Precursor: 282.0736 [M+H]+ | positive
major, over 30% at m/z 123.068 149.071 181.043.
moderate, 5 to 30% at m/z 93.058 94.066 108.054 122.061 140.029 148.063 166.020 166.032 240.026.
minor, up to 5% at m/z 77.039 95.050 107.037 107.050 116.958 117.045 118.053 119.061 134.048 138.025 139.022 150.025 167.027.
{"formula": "C12H15N3OS2", "precursor_ion": "C12H16N3OS2+", "neutral_losses": "C3H6 (propene) to 240.026", "diagnostic_ions": "77.039 = phenyl", "groups": "methoxy, aniline nitrogen, thioether, benzene ring", "smiles": "COc1cccc(Nc2nnc(SC(C)C)s2)c1", "instrument": "Bruker timsTOF Pro 2", "collision_energy": "40 eV", "ccs": "167.4"}
